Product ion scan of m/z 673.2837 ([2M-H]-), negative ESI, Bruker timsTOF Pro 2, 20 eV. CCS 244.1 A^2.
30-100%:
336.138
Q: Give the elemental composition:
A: C16H23N3O3S
Q: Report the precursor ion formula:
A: C32H45N6O6S2-
